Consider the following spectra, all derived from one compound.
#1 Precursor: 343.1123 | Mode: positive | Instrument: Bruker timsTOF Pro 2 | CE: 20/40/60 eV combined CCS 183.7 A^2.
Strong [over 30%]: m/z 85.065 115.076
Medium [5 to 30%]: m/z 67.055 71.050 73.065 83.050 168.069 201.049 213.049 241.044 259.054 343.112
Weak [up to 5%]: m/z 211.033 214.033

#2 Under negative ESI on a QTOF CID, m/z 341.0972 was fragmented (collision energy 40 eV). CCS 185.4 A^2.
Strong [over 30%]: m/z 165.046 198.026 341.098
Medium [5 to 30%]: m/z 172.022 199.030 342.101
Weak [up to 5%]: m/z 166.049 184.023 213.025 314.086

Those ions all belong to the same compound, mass 342.1050 from 343.1123 as [M+H]+, 342.1045 from 341.0972 as [M-H]-.
From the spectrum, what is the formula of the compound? C18H18N2O3S. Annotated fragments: from the [M-H]- precursor, 198.026 C11H6N2S-; 172.022 C10H6NS-. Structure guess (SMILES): N#Cc1cc(-c2ccccc2)sc1NC(=O)COCC1CCCO1.
